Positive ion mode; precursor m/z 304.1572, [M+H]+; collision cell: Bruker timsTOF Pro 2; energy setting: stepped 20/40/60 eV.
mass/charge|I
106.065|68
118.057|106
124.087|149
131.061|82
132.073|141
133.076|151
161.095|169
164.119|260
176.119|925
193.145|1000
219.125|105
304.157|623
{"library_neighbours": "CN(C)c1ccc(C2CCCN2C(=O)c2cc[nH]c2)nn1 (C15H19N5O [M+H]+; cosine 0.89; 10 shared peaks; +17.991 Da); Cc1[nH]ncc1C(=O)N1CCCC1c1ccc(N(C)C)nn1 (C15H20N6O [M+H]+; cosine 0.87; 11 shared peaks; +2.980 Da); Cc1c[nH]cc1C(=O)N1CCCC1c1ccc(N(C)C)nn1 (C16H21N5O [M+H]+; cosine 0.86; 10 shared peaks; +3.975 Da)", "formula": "C15H18FN5O", "precursor_ion": "C15H19FN5O+", "fragments": "219.125 C11H15N4O+, 133.076 C8H9N2+, 131.061 C8H7N2+, 124.087 C6H10N3+", "rdbe": "9", "smiles": "CN(C)c1ccc(C2CCCN2C(=O)c2cc(F)c[nH]2)nn1"}
